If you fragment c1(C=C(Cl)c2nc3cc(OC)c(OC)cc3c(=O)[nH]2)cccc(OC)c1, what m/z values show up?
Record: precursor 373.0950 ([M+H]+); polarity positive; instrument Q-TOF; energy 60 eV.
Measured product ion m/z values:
158.060 21
249.069 21
250.075 65
251.081 44
264.090 23
277.066 22
278.069 91
279.076 100
293.092 37 C17H13N2O3+
294.099 28 C17H14N2O3+
295.107 24 C17H15N2O3+
306.065 34
307.071 46 C17H11N2O4+
313.039 33 C16H10ClN2O3+
321.087 100 C18H13N2O4+
357.064 28 C18H14ClN2O4+
CCS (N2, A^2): 192.3
